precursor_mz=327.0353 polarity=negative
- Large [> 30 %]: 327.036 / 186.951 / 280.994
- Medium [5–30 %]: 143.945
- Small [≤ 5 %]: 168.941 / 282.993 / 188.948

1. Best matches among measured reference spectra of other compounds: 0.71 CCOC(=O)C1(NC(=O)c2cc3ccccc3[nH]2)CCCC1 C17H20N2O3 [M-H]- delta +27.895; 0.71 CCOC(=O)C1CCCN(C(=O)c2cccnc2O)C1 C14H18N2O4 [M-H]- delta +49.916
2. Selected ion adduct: [M-H]-
3. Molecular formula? C13H17BrN2O3
4. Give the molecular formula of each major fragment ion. 280.994 C11H10BrN2O2-; 186.951 C5H4BrN2O-; 143.945 C4H3BrN-
5. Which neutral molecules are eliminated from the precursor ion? C2H6O (ethanol) to 280.994
6. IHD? 6
7. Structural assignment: CCOC(=O)C1CCCN(C(=O)c2cc(Br)c[nH]2)C1
8. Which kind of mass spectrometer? Bruker timsTOF Pro 2
9. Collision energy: 20 eV
10. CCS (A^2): 168.7
